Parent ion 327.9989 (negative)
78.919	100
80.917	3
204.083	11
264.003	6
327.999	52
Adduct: [M-H]-
Formula: C13H13BrFNO3
Smiles: O=C(O)C1CCCCN1C(=O)c1cc(F)cc(Br)c1
Instrument: Bruker timsTOF Pro 2
Collision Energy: 20/40/60 eV combined
Ccs: 166.1
